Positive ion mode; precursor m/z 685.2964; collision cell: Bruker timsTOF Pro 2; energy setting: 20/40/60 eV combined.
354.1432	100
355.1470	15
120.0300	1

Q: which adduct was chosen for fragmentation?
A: [2M+Na]+
Q: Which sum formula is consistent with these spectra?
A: C17H21N3O4
